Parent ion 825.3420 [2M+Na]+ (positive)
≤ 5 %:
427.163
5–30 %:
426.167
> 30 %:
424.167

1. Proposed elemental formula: C21H27N3O3S
2. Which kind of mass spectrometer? Bruker timsTOF Pro 2
3. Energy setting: 20 eV
4. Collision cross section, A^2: 281.7
